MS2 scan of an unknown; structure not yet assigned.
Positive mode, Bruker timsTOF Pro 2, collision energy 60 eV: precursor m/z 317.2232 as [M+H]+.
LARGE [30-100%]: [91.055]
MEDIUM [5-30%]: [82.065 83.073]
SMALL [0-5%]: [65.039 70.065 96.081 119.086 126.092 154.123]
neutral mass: 316.2151
precursor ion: C19H29N2O2+
fragments: 96.081 C6H10N+, 91.055 C7H7+, 83.073 C5H9N+, 82.065 C5H8N+, 70.065 C4H8N+
diagnostic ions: 91.055 = benzyl/tropylium
formula: C19H28N2O2
rdbe: 7
groups: amide, tertiary amine, benzene ring, piperidine
smiles: CCC(C(=O)NC1CCN(C2CCOC2)CC1)c1ccccc1
